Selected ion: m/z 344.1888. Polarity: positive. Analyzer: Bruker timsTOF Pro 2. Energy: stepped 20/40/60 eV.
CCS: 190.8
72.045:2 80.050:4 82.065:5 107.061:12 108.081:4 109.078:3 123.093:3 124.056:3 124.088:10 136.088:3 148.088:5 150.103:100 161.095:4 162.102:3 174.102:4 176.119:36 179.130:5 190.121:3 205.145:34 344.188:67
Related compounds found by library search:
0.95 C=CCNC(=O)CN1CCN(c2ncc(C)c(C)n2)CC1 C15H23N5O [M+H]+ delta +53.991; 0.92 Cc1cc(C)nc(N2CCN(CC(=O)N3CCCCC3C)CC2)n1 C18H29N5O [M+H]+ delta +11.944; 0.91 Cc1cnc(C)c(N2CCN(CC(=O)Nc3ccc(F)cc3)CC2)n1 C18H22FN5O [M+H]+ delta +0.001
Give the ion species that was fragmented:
[M+H]+
Monoisotopic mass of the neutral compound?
343.1808
Which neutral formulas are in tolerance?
C18H22FN5O (+2.0 ppm), C12H24F3N5O3 (-4.7 ppm), C13H28F2N3O3P (-6.2 ppm), C11H27FN5O4P (+8.9 ppm); 37 CHNOPSFCl formulas within 10 ppm
Determine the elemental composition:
C18H22FN5O
Which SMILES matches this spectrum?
c1(NC(=O)CN2CCN(c3ncc(C)c(C)n3)CC2)ccc(F)cc1
